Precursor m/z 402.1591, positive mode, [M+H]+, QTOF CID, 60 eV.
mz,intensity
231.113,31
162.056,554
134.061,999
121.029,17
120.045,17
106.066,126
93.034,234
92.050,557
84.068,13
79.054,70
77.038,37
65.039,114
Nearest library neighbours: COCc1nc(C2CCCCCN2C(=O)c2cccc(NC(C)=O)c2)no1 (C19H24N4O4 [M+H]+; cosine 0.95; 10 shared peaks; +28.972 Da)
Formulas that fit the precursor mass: C17H17F2N9O (-1.5 ppm), C21H24ClN3O3 (+3.0 ppm), C16H29F2NO4S2 (+3.0 ppm), C13H28ClN5O5S (+4.6 ppm), C16H27N5O3S2 (-9.2 ppm); 121 CHNOPSFCl formulas within 10 ppm
Based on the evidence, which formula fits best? C21H24ClN3O3
Major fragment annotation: 162.056 C9H8NO2+; 134.061 C8H8NO+; 106.066 C7H8N+; 93.034 C6H5O+; 92.050 C6H6N+
Give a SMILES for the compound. CC(=O)Nc1cccc(C(=O)N2CCN(CCOc3ccc(Cl)cc3)CC2)c1
